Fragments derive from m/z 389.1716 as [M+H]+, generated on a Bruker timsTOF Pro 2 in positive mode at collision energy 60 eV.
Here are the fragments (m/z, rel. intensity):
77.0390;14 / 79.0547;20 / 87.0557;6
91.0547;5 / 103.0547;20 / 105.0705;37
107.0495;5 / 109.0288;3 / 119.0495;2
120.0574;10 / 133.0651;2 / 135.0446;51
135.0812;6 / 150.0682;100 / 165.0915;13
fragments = 150.0682 C9H10O2+; 135.0446 C8H7O2+; 105.0705 C8H9+
diagnostic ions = 91.0547 = benzyl/tropylium, 77.0390 = phenyl
formula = C20H24N2O6
rdbe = 10
smiles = COc1ccc(OC)c(C(C)NC(=O)NCCOc2ccc3c(c2)OCO3)c1
